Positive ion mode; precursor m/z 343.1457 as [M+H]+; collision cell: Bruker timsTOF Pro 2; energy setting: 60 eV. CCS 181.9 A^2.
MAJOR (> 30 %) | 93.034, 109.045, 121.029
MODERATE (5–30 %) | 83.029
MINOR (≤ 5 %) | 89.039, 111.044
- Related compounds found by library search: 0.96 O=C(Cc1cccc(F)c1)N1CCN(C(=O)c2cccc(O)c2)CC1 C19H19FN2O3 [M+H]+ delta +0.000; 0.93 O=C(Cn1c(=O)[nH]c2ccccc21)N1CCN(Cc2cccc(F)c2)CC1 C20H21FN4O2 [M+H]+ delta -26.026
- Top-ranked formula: C19H19FN2O3
- The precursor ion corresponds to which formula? C19H20FN2O3+
- Major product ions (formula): 121.029 C7H5O2+, 109.045 C7H6F+, 93.034 C6H5O+
- Any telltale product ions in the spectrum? 109.045 = fluorobenzyl
- What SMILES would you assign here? O=C(Cc1ccc(F)cc1)N1CCN(C(=O)c2cccc(O)c2)CC1
- Which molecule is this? 2-(4-fluorophenyl)-1-[4-(3-hydroxybenzoyl)piperazin-1-yl]ethan-1-one
